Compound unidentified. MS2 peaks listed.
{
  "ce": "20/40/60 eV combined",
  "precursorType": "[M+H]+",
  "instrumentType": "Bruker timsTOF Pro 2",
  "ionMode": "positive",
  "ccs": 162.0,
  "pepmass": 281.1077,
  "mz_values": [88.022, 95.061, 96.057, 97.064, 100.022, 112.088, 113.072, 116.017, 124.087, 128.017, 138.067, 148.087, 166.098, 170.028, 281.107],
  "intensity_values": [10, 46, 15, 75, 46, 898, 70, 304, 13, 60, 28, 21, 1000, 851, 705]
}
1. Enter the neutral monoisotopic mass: 280.0994
2. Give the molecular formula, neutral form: C12H16N4O2S
3. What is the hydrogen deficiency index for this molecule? 7
4. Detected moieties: amide; pyrazole; thiazole
5. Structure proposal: Cc1cc(NC(=O)CCn2c(C)csc2=O)n(C)n1
